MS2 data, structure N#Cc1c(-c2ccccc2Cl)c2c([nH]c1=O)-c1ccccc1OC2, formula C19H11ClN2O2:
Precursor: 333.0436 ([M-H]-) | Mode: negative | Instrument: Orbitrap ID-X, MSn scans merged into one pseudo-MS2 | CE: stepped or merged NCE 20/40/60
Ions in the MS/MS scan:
• 41.9983 = 5
• 65.9984 = 6
• 118.0299 = 9
• 240.0095 = 4
• 241.0769 = 6
• 242.0610 = 2
• 268.0642 = 3
• 269.0720 = 7
• 296.0591 = 4
• 333.0434 = 100
